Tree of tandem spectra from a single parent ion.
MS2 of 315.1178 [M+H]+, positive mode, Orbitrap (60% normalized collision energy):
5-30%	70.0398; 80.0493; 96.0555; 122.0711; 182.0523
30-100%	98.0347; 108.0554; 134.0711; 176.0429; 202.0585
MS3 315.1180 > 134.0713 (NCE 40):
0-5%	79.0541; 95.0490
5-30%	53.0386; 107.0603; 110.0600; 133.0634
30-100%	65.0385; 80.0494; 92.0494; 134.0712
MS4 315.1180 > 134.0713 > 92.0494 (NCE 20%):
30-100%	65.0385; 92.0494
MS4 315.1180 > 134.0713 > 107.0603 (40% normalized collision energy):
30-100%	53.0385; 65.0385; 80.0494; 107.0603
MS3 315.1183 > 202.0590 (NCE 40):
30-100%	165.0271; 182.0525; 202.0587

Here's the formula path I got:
C12H14F3N6O+ -(C5H6F3N3O)-> C7H8N3+ -(CH2N2)-> C6H6N+
C12H14F3N6O+ -(C5H6F3N3O)-> C7H8N3+ -(CHN)-> C6H7N2+
C12H14F3N6O+ -(C4H7N3O)-> C8H7F3N3+
Question: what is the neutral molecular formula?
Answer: C12H13F3N6O
Question: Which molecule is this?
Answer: N-{[(2R,5S)-5-(1H-1,2,4-triazol-5-yl)oxolan-2-yl]methyl}-4-(trifluoromethyl)pyrimidin-2-amine
Question: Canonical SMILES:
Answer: FC(F)(F)c1ccnc(NCC2CCC(c3ncn[nH]3)O2)n1
